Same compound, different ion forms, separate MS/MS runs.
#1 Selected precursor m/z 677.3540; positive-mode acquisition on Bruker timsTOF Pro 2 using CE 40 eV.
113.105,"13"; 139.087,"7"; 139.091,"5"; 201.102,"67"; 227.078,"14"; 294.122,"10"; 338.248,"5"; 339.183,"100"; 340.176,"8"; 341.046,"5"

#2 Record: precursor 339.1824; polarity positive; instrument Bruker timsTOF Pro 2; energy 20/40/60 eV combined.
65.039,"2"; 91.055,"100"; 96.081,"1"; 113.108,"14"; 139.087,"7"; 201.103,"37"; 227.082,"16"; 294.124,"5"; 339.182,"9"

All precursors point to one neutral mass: 338.1734 from 677.3540 as [2M+H]+, 338.1751 from 339.1824 as [M+H]+.
Formula: C19H22N4O2
Fragments: from the [2M+H]+ precursor, 339.183 C19H23N4O2+; 294.122 C17H16N3O2+; 201.102 C12H13N2O+; 139.087 C7H11N2O+
Smiles: c1ccccc1Cn1cccc(NC(=O)NCC#CCN(C)C)c1=O
